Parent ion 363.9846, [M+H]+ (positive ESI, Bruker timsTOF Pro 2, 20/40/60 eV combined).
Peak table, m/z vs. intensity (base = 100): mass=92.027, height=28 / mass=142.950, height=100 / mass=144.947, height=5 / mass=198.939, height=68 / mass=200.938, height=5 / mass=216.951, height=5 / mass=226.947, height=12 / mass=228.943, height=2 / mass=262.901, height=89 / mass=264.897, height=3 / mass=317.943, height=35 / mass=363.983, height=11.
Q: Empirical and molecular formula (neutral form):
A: C12H14BrNO5S
Q: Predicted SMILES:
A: CCOC1CN(S(=O)(=O)c2ccc(C(=O)O)c(Br)c2)C1
